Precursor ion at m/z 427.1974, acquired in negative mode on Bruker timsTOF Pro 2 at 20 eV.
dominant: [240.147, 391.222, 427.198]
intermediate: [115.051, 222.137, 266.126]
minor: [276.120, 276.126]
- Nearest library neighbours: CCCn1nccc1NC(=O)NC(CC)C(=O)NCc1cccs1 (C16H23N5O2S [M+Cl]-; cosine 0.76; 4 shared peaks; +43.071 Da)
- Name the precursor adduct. [M+Cl]-
- Formulas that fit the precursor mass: C17H28N8O3 (-1.1 ppm), C25H32N2S (-1.6 ppm), C13H32N10S2 (+6.9 ppm), C20H29F5N2 (+7.4 ppm), C21H38ClFOS (-9.2 ppm); 50 CHNOPSFCl formulas within 10 ppm
- Top-ranked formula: C17H28N8O3
- Which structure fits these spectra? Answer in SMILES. CC(C)n1nccc1NC(=O)NCC(O)CNC(=O)Nc1ccnn1C(C)C
